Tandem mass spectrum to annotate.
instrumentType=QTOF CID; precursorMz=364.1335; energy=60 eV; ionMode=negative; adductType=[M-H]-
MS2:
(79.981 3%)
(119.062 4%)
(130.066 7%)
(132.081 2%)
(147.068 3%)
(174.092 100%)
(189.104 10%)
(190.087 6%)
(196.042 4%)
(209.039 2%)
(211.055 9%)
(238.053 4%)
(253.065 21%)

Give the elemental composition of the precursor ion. C17H22N3O4S-. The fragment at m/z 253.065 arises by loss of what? C6H9NO. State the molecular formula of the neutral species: C17H23N3O4S. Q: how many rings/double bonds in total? 8. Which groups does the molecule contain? amide; lactam; sulfonamide; benzene ring. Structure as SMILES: CC(=O)N1CCCc2cc(S(=O)(=O)NC3CCCCNC3=O)ccc21.
